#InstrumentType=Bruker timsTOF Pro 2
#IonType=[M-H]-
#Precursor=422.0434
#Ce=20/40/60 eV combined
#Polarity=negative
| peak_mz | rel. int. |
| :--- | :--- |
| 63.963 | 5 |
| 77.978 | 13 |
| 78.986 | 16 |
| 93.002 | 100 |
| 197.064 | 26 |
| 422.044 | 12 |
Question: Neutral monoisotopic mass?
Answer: 423.0504
Question: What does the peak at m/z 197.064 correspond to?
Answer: C10H13O2S-
Question: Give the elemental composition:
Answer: C19H22BrNO3S
Question: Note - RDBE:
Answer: 9
Question: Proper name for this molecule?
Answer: N-[1-(3-bromophenyl)ethyl]-2-(3-phenylpropanesulfonyl)acetamide
Question: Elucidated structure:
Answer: C(=O)(CS(=O)(=O)CCCc1ccccc1)NC(C)c1cccc(Br)c1
